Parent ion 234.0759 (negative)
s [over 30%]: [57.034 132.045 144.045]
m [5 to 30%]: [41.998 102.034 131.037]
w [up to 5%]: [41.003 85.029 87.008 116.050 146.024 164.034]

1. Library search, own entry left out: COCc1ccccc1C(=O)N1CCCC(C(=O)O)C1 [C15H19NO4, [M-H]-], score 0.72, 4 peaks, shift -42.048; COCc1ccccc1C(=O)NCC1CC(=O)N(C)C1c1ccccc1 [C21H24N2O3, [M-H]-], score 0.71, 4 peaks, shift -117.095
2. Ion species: [M-H]-
3. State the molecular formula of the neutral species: C12H13NO4
4. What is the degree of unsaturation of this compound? 7
5. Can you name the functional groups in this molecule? carboxylic acid, lactam, alcohol, benzene ring
6. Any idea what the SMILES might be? CC(O)(CN1Cc2ccccc2C1=O)C(=O)O
7. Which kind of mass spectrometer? Orbitrap ID-X
8. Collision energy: NCE 60
